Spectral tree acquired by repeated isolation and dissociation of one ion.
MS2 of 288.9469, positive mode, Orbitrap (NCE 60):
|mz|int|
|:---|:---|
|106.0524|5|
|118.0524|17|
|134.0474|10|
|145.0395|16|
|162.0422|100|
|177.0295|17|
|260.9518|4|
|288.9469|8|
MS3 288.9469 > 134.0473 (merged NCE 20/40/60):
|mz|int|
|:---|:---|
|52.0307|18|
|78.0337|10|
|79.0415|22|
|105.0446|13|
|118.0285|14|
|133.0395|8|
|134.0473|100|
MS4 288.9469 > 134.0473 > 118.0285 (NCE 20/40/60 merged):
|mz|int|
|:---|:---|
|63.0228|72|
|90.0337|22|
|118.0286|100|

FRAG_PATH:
C8H6IN2O2+ -(CIO)-> C7H6N2O+ -(H2N)-> C7H4NO+
Question: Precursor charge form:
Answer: [M+H]+
Question: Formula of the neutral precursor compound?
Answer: C8H5IN2O2
Question: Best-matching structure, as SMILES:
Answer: O=C(O)c1cnc2c(I)c[nH]c2c1
